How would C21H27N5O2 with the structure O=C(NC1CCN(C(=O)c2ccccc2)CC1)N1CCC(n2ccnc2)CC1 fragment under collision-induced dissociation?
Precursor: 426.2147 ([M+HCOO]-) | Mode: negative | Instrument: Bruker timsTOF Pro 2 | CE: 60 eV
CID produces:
67.030 | 999 "C3H3N2-" / 120.046 | 664 "C7H6NO-" / 173.072 | 141 "C10H9N2O-" / 96.045 | 137 "C5H6NO-"
